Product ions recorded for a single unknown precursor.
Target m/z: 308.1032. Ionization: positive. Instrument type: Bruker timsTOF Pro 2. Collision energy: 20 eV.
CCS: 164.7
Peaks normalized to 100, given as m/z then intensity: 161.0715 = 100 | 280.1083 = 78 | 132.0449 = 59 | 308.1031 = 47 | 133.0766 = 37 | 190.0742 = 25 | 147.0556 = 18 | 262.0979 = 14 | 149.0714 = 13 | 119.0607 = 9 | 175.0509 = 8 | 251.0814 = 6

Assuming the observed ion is [M+H]+, M is 308.1032 - 1.0073 = 307.0959 Da.
Searched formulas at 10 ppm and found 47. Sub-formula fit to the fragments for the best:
C17H13N3O3 +0.8 ppm, 100%
C11H14N7O2P +4.1 ppm, 100%
C10H10FN9O2 +5.8 ppm, 100%
Coverage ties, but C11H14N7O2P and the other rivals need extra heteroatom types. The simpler C17H13N3O3 is right (+0.8 ppm; RDBE 13).
Assigned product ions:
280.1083 C16H14N3O2+, loss of carbon monoxide (CO)
262.0979 C16H12N3O+, loss of CH2O2
190.0742 C10H10N2O2+, loss of C7H4NO
161.0715 C9H9N2O+, loss of C8H5NO2
149.0714 C8H9N2O+, loss of C9H5NO2
147.0556 C8H7N2O+, loss of C9H7NO2
133.0766 C8H9N2+, loss of C9H5NO3
132.0449 C8H6NO+, loss of C9H8N2O2
119.0607 C7H7N2+, loss of C10H7NO3
Fragment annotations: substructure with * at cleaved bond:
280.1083 *CN(C(=O)COc1ccccc1C#N)c1ccccc1N*
190.0742 *CC(=O)N1CC(=O)Nc2ccccc21
149.0714 *N1CC(=O)Nc2ccccc21
147.0556 *N1CC(=O)Nc2ccccc21
The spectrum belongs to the C17H13N3O3 compound N#Cc1ccccc1OCC(=O)N1CC(=O)Nc2ccccc21.
